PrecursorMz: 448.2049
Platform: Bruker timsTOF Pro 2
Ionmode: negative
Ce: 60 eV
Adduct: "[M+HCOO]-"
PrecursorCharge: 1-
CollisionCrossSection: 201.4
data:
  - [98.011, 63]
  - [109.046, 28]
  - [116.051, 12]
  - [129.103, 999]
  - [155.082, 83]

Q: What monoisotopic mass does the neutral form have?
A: 403.2071
Q: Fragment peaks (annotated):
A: 155.082 C7H11N2O2-, 129.103 C6H13N2O-, 98.011 C3H2N2O2-
Q: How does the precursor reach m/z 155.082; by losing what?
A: C16H17F2NO2
Q: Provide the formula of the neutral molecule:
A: C22H27F2N3O2
Q: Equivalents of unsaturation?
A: 10
Q: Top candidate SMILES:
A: c1(CC(Cc2ccccc2F)NC(=O)NC(C(N)=O)C(C)(C)C)ccccc1F
Q: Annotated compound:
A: (2S)-2-({[1,3-bis(2-fluorophenyl)propan-2-yl]carbamoyl}amino)-3,3-dimethylbutanamide
